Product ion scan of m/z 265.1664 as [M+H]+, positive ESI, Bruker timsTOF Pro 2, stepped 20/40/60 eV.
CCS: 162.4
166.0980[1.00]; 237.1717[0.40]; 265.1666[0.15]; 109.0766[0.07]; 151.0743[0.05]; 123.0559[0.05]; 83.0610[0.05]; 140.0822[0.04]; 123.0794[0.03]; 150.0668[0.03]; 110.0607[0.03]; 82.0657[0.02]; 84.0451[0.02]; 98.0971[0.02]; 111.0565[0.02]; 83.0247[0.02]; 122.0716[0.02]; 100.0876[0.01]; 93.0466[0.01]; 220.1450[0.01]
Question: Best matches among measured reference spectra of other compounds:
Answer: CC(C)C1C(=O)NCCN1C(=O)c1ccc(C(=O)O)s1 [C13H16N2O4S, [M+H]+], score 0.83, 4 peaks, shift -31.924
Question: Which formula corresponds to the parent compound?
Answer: C13H20N4O2
Question: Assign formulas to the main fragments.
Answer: 237.1717 C12H21N4O+; 166.0980 C8H12N3O+; 123.0559 C6H7N2O+; 109.0766 C6H9N2+; 83.0610 C4H7N2+
Question: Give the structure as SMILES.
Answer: CCCC1C(=O)NCCN1c1nc(C)cc(OC)n1
